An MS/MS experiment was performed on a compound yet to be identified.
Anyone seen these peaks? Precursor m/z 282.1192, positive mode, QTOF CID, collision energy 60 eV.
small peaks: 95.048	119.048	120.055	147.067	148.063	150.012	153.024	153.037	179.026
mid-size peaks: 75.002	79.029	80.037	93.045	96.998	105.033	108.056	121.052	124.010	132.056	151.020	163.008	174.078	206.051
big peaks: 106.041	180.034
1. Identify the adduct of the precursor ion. [M+H]+
2. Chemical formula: C12H16FN5S
3. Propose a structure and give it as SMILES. CCn1c(SCC(C)(C)F)nnc1-c1cnccn1
4. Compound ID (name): 2-{4-ethyl-5-[(2-fluoro-2-methylpropyl)sulfanyl]-4H-1,2,4-triazol-3-yl}pyrazine
